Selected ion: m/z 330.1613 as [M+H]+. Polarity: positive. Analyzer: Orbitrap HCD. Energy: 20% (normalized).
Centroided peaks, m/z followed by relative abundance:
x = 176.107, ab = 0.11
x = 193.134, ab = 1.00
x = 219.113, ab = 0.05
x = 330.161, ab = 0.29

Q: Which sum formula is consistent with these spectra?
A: C18H20FN3O2
Q: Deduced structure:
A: COc1ccccc1N1CCC(NC(=O)Nc2cccc(F)c2)C1
